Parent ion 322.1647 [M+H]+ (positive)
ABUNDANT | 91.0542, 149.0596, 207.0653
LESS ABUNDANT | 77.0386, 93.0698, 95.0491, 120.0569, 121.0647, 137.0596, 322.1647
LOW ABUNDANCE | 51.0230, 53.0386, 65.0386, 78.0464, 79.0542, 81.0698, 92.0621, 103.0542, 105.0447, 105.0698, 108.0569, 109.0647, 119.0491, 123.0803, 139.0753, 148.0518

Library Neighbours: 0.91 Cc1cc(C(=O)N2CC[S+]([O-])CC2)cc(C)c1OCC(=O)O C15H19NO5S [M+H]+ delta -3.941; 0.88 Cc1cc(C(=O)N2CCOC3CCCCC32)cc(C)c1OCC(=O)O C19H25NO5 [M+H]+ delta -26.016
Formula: C17H23NO5
Smiles: Cc1cc(C(=O)NC(C)C2CCCO2)cc(C)c1OCC(=O)O
Instrument: Orbitrap ID-X, MSn scans merged into one pseudo-MS2
Collision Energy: stepped or merged NCE 20/30/40/60
